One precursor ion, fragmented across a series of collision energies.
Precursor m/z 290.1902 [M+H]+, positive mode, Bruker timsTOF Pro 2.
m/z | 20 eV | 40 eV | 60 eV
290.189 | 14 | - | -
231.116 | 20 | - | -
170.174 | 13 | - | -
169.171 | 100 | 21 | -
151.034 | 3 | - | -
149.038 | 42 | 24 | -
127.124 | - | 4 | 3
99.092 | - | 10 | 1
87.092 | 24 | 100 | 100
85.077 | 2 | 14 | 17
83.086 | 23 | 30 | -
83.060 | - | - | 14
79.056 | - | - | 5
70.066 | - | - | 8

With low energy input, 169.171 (C10H21N2+) is the prominent product ion; with high energy input, 87.092 (C4H11N2+) is.
Q: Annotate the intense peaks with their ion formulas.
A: 231.116 C10H19N2O2S+, 169.171 C10H21N2+, 99.092 C5H11N2+, 87.092 C4H11N2+, 85.077 C4H9N2+, 83.086 C6H11+, 83.060 C4H7N2+
Q: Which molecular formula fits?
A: C13H27N3O2S
Q: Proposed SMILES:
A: CCC1CC1CN1CCN(S(=O)(=O)NC(C)C)CC1
Q: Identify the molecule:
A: rac-4-{[(1R,2R)-2-ethylcyclopropyl]methyl}-N-(propan-2-yl)piperazine-1-sulfonamide
